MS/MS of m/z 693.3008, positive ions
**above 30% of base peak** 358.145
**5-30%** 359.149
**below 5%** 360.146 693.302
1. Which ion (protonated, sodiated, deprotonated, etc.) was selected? [2M+Na]+
2. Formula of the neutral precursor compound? C18H25NO3S
3. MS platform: Bruker timsTOF Pro 2
4. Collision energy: 20 eV
5. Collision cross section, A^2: 255.7
